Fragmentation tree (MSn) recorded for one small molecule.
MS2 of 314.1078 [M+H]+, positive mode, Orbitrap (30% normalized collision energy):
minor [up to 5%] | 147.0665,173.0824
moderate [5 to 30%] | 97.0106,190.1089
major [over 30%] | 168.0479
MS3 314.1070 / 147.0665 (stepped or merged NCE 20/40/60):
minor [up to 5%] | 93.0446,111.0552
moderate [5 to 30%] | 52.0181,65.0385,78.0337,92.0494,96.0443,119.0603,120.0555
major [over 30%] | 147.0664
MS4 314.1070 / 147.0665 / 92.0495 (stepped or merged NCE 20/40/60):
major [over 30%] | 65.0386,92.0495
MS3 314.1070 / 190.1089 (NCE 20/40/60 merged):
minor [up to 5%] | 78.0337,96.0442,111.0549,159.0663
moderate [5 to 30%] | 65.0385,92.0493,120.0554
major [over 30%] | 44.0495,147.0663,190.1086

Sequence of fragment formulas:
C15H16N5OS+, minus C8H9NOS gives C7H7N4+, minus CHN3 gives C6H6N+
C15H16N5OS+, minus C6H4OS gives C9H12N5+
formula	C15H15N5OS
smiles	O=C(Cc1ccsc1)NCCn1ccc(-c2cnccn2)n1
